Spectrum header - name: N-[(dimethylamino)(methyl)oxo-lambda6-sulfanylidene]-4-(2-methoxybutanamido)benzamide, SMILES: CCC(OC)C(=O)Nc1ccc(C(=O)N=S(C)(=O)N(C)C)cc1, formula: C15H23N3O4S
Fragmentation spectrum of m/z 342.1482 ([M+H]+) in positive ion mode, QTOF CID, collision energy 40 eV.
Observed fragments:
over 30%: 120.045, 220.098. 5 to 30%: 160.077, 73.066. up to 5%: 92.050, 219.113, 146.024, 119.061, 134.061, 121.029.
